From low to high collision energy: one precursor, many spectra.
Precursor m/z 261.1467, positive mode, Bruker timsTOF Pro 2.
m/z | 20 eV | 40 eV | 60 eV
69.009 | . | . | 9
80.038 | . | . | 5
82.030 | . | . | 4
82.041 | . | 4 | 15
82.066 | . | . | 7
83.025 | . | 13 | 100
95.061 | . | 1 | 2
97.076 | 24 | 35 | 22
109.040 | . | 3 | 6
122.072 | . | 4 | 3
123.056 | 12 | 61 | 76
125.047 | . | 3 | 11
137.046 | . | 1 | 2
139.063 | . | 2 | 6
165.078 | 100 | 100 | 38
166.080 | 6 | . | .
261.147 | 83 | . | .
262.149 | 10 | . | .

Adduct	[M+H]+
Fragments	165.078 C7H9N4O+, 125.047 C4H5N4O+, 123.056 C6H7N2O+, 97.076 C5H9N2+, 82.041 C3H4N3+
Formula	C12H16N6O
Smiles	Cc1cc(C(=O)Nc2nnc(C3CC3)n2C)n(C)n1
Name	N-(5-cyclopropyl-4-methyl-4H-1,2,4-triazol-3-yl)-1,3-dimethyl-1H-pyrazole-5-carboxamide
